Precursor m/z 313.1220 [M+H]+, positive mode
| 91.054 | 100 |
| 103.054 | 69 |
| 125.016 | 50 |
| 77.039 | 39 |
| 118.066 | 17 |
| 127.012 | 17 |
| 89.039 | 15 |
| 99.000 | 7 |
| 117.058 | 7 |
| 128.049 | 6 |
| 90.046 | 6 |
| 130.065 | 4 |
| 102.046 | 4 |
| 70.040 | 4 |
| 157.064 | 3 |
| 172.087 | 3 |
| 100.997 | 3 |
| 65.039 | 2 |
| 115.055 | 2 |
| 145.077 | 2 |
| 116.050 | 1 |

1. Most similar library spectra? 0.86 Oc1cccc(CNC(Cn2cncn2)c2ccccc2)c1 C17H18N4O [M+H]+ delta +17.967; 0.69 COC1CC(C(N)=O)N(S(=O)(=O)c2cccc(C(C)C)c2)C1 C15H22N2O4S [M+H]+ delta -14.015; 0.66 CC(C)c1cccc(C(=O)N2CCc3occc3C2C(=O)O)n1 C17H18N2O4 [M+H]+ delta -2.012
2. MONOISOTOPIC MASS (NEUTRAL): 312.1142
3. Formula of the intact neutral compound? C17H17ClN4
4. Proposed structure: Clc1cccc(CNC(Cn2cncn2)c2ccccc2)c1
5. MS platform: Bruker timsTOF Pro 2
6. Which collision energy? 60 eV
7. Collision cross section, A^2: 173.4
